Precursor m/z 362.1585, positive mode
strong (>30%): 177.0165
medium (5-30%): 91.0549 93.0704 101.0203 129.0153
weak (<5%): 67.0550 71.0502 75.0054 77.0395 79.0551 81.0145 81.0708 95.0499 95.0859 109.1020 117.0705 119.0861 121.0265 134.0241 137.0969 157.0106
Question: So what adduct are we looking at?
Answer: [M+H]+
Question: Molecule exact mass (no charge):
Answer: 361.1501
Question: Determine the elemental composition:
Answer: C17H22F3NO4
Question: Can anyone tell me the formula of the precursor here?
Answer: C17H23F3NO4+
Question: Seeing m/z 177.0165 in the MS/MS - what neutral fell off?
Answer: C10H19NO2
Question: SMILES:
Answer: COC(=O)C(CNC(=O)c1c(C(F)(F)F)coc1C)CC1CCCC1
Question: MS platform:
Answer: Bruker timsTOF Pro 2
Question: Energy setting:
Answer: 60 eV
Question: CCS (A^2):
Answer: 178.9
